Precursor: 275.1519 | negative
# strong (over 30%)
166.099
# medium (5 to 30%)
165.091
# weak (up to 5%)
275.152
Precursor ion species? [M-H]-
Candidate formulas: C14H20N4O2 (+2.0 ppm), C14H28OS2 (+3.7 ppm), C12H25N2O3P (-4.0 ppm), C9H20F4N4O (+6.7 ppm), C13H24O6 (+6.8 ppm); 8 CHNOPSFCl formulas within 10 ppm
Formula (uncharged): C14H20N4O2
Q: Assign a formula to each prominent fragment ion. 166.099 C8H12N3O-
Assigned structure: Cc1noc(C)c1CNc1nnc(CC2CCCC2)o1
Which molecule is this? 5-(cyclopentylmethyl)-N-[(3,5-dimethyl-1,2-oxazol-4-yl)methyl]-1,3,4-oxadiazol-2-amine
MS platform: Bruker timsTOF Pro 2
Energy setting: stepped 20/40/60 eV
